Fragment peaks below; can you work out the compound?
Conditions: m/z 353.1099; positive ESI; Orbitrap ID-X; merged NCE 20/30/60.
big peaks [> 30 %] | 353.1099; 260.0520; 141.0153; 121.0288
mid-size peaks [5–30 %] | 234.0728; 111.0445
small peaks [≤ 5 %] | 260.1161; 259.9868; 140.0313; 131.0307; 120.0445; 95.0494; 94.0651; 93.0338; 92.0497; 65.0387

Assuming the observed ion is [M+H]+, M is 353.1099 - 1.0073 = 352.1026 Da.
Of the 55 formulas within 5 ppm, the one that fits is C20H14F2N2O2 (+0.8 ppm, RDBE 14).
Going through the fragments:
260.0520 C14H8F2NO2+, loss of C6H7N
234.0728 C13H10F2NO+, loss of C7H5NO
141.0153 C7H3F2O+, loss of C13H12N2O
140.0313 C7H4F2N+, loss of C13H11NO2
Each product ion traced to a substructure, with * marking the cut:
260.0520 *C(=O)c1ccc(NC(=O)c2cc(F)ccc2F)cc1
234.0728 *c1ccc(NC(=O)c2cc(F)ccc2F)cc1
141.0153 *C(=O)c1cc(F)ccc1F
Answer: C20H14F2N2O2, O=C(Nc1ccccc1)c1ccc(NC(=O)c2cc(F)ccc2F)cc1
Exact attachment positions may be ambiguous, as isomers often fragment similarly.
